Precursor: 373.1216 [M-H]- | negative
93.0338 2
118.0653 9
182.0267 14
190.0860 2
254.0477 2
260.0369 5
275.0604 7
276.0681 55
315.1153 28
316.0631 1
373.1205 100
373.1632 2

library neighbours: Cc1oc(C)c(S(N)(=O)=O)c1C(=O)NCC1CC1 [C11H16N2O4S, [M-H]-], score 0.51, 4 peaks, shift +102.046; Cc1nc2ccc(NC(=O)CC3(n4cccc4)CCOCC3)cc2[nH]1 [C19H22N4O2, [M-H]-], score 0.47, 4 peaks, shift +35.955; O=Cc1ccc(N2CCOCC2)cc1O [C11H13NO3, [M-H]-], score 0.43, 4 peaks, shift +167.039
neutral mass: 374.1300
formula: C19H22N2O4S
precursor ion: C19H21N2O4S-
fragments: 315.1153 C17H19N2O2S-, 182.0267 C8H8NO2S-, 118.0653 C8H8N-
groups: amide; sulfonamide; benzene ring
smiles: CC(NS(=O)(=O)c1ccc(OCC(=O)NC2CC2)cc1)c1ccccc1
name: N-cyclopropyl-2-(4-{[(1-phenylethyl)amino]sulfonyl}phenoxy)acetamide
instrument: Orbitrap ID-X
collision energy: NCE 20%
